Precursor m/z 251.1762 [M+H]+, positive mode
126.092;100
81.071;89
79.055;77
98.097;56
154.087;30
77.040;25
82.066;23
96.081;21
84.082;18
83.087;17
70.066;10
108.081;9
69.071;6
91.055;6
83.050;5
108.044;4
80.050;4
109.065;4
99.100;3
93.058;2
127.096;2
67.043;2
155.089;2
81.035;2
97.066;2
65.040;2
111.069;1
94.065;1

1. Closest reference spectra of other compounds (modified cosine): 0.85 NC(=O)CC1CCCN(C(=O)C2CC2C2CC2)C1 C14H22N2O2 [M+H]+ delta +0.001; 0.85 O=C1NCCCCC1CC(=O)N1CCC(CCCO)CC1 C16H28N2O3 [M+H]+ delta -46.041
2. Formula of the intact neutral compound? C14H22N2O2
3. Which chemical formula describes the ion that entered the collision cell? C14H23N2O2+
4. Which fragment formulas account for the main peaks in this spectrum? 154.087 C8H12NO2+; 126.092 C7H12NO+; 98.097 C6H12N+; 81.071 C6H9+; 79.055 C6H7+
5. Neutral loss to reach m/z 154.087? C6H11N
6. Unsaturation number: 5
7. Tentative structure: C1=CCCCC1NC(=O)CC1CCCCNC1=O
8. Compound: N-(cyclohex-2-en-1-yl)-2-(2-oxoazepan-3-yl)acetamide
9. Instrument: Bruker timsTOF Pro 2
10. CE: 60 eV
11. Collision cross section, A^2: 160.9
